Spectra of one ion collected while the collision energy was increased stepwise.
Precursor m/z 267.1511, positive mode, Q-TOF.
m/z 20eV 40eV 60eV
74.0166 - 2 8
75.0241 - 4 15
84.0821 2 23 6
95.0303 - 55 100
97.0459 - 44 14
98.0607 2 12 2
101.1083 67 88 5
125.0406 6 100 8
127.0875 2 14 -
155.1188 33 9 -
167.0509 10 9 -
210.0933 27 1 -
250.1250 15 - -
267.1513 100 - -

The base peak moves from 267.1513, C14H20FN2O2+, at the lowest energy to 95.0303, C6H4F+, at the highest.
Adduct	[M+H]+
Formula	C14H19FN2O2
Smiles	CC1CN(C(=O)CCOc2ccc(F)cc2)CCN1
